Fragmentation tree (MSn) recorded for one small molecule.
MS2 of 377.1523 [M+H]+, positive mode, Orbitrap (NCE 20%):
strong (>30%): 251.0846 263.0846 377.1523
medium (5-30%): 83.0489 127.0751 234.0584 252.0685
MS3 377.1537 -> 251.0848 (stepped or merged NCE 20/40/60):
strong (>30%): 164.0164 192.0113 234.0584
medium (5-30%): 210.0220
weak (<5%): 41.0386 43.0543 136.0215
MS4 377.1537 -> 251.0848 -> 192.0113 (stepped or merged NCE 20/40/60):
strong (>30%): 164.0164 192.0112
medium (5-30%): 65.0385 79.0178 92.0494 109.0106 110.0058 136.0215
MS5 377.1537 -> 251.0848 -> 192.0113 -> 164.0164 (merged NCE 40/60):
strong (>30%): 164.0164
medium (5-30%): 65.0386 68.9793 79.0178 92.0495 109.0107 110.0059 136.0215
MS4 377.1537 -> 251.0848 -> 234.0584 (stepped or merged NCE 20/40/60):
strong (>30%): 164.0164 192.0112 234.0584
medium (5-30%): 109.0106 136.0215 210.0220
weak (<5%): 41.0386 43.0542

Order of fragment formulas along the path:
C19H25N2O4S+ -(C7H10O2)-> C12H15N2O2S+ -(C3H9N)-> C9H6NO2S+ -(CO)-> C8H6NOS+
C19H25N2O4S+ -(C7H10O2)-> C12H15N2O2S+ -(H3N)-> C12H12NO2S+
FORMULA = C19H24N2O4S
SMILES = CCCn1ccc2sc(C)c(C(=O)N3CCC4(CC3)OCCO4)c2c1=O
NAME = 3-{1,4-DIOXA-8-AZASPIRO[4.5]DECANE-8-CARBONYL}-2-METHYL-5-PROPYL-4H,5H-THIENO[3,2-C]PYRIDIN-4-ONE
